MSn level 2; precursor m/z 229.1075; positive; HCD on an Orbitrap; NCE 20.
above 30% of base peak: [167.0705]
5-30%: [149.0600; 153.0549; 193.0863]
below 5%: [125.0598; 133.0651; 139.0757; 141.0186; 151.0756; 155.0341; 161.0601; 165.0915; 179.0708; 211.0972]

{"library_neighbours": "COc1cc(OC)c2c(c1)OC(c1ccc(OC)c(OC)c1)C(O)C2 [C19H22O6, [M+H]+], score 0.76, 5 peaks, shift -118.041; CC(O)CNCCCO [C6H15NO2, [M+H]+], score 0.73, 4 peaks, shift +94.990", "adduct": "[M+H]+", "formula": "C11H16O5", "fragments": "193.0863 C11H13O3+, 167.0705 C9H11O3+, 149.0600 C9H9O2+", "rdbe": "4", "class": "Pyranones and derivatives", "groups": "alcohol, methoxy", "smiles": "COc1cc(=O)oc(C(C)C(C)O)c1CO", "name": "(7S,8R)-(-)-Chlamydospordiol"}
